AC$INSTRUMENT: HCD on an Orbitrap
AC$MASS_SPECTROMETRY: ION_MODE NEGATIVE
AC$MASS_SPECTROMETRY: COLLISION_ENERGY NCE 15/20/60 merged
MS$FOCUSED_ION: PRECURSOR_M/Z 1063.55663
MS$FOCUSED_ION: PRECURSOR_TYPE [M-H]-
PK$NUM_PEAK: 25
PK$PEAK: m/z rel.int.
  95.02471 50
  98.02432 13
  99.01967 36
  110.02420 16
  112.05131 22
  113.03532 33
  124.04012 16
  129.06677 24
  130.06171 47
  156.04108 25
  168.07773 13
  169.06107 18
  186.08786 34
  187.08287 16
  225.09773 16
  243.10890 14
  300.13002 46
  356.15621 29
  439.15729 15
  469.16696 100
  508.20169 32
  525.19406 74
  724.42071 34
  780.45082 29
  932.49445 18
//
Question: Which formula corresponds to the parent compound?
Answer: C50H80N8O17
Question: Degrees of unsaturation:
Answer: 15
Question: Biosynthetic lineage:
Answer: Amino acids and Peptides > Oligopeptides > Cyclic peptides
Question: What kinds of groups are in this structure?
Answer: amide; lactam; phenol; alcohol; benzene ring; pyrrolidine; long alkyl chain
Question: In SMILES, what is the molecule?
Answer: CCC(C)CC(C)CCCCCCCCC(=O)NC1CC(O)C(O)NC(=O)C2C(O)CCN2C(=O)C(C(O)CC(N)=O)NC(=O)C(C(O)C(O)c2ccc(O)cc2)NC(=O)C2CC(O)CN2C(=O)C(C(C)O)NC1=O
Question: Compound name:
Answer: Pneumocandin B0
